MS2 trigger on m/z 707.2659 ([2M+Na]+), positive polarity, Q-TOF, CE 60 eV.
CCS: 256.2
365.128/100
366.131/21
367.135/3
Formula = C19H19FN2O3
Smiles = O=C(Nc1ccc(O)cc1F)C1CCCN(C(=O)c2ccccc2)C1
